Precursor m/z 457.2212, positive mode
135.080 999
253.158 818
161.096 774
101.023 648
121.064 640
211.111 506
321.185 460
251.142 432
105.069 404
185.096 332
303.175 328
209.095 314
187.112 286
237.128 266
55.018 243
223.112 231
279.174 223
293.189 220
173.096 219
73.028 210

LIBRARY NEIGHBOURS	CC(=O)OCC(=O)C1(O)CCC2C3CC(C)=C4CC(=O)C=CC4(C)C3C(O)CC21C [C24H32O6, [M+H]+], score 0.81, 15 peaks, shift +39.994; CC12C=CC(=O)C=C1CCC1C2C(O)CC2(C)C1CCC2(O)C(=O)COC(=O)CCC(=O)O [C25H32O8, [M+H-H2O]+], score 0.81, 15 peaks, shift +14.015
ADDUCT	[M+H-H2O]+
NEUTRAL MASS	474.2254
CANDIDATE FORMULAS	C12H28F6N10O3 (-1.1 ppm), C26H34O8 (-1.9 ppm), C19H40ClFN4O2S2 (-4.3 ppm); 98 CHNOPSFCl formulas within 5 ppm
FORMULA	C26H34O8
FRAGMENTS	321.185 C22H25O2+; 253.158 C18H21O+; 251.142 C18H19O+; 211.111 C15H15O+; 161.096 C11H13O+; 135.080 C9H11O+; 121.064 C8H9O+; 101.023 C4H5O3+
CLASS	Steroids and steroid derivatives / Pregnane steroids
SMILES	CC1CC2C(C(O)CC3(C)C2CCC3(O)C(=O)COC(=O)CCC(=O)O)C2(C)C=CC(=O)C=C12
NAME	Methylprednisolone hemisuccinate
INSTRUMENT	Orbitrap ID-X
COLLISION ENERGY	stepped or merged NCE 20/30/60
